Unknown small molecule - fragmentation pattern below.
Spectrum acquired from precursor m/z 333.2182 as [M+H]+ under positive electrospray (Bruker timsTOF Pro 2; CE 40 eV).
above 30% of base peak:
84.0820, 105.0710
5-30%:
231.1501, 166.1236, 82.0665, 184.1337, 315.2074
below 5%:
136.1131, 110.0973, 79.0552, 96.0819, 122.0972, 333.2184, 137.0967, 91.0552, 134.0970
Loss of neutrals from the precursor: H2O (water) to 315.2074
Give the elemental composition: C19H28N2O3
functional_groups: amide, alcohol, tertiary amine, benzene ring, pyrrolidine
Structure, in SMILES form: Cc1cccc(CNC(=O)CN2CCCC2C2COCCC2O)c1
Best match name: 2-[2-(4-hydroxyoxan-3-yl)pyrrolidin-1-yl]-N-[(3-methylphenyl)methyl]acetamide
